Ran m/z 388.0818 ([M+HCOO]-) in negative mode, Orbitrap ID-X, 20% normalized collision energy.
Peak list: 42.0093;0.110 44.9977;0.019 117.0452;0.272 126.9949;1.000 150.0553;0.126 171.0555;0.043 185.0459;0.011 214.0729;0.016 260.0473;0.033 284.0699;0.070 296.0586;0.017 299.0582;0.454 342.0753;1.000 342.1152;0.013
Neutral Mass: 343.0836
Candidate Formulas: C16H14ClN5O2 (0.0 ppm), C7H15F5N5O3P (+1.0 ppm), C11H11F2N7O4 (-1.3 ppm); 41 CHNOPSFCl formulas within 5 ppm
Formula: C16H14ClN5O2
Fragments: 342.0753 C16H13ClN5O2-, 126.9949 C6H4ClO-
Neutral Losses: CH2O2 (formic acid from the adduct) to 342.0753
Smiles: O=C(COc1ccc(Cl)cc1)NCc1nnnn1-c1ccccc1
